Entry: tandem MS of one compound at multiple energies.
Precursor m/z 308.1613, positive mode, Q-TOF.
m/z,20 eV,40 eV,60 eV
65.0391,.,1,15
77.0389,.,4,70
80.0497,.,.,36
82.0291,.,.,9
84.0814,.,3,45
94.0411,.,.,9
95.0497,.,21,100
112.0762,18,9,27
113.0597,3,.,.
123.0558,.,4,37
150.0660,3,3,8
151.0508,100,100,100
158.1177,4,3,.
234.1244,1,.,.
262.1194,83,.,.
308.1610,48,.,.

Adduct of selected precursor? [M+H]+
Exercise: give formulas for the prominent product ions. 262.1194 C13H16N3O3+; 151.0508 C7H7N2O2+; 123.0558 C6H7N2O+; 112.0762 C6H10NO+; 95.0497 C6H7O+; 84.0814 C5H10N+; 80.0497 C5H6N+; 77.0389 C6H5+
Give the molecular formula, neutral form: C15H21N3O4
Candidate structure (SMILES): CCOC(=O)C1CCCN(C(=O)c2c(C)c(C)n[nH]c2=O)C1
